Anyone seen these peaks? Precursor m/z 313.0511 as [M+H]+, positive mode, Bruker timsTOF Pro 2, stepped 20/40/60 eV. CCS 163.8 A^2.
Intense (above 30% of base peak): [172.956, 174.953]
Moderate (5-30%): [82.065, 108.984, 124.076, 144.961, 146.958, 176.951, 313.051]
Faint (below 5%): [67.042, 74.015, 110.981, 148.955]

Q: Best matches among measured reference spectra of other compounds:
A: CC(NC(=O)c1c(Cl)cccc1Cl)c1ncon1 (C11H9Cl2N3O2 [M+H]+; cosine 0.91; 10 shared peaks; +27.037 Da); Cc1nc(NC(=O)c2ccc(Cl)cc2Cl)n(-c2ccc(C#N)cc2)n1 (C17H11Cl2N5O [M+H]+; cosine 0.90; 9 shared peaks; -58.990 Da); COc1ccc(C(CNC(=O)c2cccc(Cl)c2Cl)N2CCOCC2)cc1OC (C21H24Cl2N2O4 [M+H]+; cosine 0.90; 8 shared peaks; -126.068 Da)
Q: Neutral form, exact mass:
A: 312.0432
Q: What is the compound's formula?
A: C14H14Cl2N2O2
Q: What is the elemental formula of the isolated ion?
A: C14H15Cl2N2O2+
Q: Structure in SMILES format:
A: Cc1noc(C)c1CCNC(=O)c1c(Cl)cccc1Cl
